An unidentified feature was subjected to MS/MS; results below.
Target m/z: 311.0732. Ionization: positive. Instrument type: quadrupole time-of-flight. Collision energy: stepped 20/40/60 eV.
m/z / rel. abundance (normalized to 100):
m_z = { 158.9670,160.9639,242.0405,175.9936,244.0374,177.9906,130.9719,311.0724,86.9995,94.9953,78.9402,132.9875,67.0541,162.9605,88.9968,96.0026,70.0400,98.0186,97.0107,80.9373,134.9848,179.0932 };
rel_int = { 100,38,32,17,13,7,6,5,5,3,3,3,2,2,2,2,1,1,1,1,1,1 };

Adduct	[M+H]+
Formula	C13H15ClN4OS
Smiles	Cc1csc(C(=O)NC2CC(Cn3ccnn3)C2)c1Cl
